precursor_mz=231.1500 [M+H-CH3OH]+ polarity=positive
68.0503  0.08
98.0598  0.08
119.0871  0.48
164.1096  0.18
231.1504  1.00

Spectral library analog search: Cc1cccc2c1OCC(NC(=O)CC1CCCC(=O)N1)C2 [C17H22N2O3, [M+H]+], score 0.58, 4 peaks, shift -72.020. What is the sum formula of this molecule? C15H22N2O2. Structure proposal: N1CC(NC(=O)Cc2cc(C)ccc2C)C(OC)C1. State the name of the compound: 2-(2,5-dimethylphenyl)-N-(4-methoxypyrrolidin-3-yl)acetamide. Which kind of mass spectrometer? Bruker timsTOF Pro 2. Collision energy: 20 eV. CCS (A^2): 152.8.
